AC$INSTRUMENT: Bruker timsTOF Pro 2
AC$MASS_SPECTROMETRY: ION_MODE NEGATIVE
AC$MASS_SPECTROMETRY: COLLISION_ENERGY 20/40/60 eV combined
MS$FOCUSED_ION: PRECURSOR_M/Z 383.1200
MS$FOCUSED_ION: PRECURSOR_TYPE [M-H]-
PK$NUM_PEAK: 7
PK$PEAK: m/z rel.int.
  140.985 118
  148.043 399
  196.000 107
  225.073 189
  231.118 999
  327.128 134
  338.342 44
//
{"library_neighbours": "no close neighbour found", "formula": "C18H25ClN2O3S", "precursor_ion": "C18H24ClN2O3S-", "fragments": "327.128 C16H24ClN2OS-, 148.043 C5H10NO2S-", "groups": "amide, sulfonamide, benzene ring, piperidine, aryl chloride", "smiles": "O=C(Cc1ccccc1Cl)N1CCCC(S(=O)(=O)NC2CCCC2)C1"}
